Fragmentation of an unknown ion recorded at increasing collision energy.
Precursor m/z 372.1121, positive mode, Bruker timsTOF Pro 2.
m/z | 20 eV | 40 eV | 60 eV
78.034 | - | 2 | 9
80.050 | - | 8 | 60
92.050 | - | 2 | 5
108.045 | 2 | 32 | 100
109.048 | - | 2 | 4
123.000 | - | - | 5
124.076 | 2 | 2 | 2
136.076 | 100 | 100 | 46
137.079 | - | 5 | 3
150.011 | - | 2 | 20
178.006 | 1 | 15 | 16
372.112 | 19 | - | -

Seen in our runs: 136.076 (C8H10NO+) tops the low-energy scan, 108.045 (C6H6NO+) tops the high-energy scan.
{"adduct": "[M+H]+", "fragments": "178.006 C9H5ClNO+, 150.011 C8H5ClN+, 136.076 C8H10NO+, 108.045 C6H6NO+, 80.050 C5H6N+", "formula": "C19H18ClN3O3", "smiles": "CCn1cccc(CNC(=O)c2c(-c3ccccc3Cl)noc2C)c1=O", "name": "3-(2-chlorophenyl)-N-[(1-ethyl-2-oxo-1,2-dihydropyridin-3-yl)methyl]-5-methyl-1,2-oxazole-4-carboxamide"}
